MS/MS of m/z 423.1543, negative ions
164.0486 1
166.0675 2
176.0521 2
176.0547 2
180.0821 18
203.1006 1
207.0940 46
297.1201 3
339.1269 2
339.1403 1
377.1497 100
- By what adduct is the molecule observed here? [M+HCOO]-
- Possible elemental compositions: C13H21F3N8S (-0.3 ppm), C20H21F3N2O2 (+1.5 ppm), C26H19FN2 (+7.6 ppm); 101 CHNOPSFCl formulas within 10 ppm
- Which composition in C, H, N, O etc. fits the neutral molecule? C20H21F3N2O2
- Assign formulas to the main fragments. 377.1497 C20H20F3N2O2-, 297.1201 C18H15F2N2-, 207.0940 C11H12FN2O-
- In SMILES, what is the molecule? Cc1ccc(CNC(=O)CN2CC(O)CC2c2cc(F)ccc2F)cc1F
- MS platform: Bruker timsTOF Pro 2
- CE: 20/40/60 eV combined
- Collision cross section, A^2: 195.2
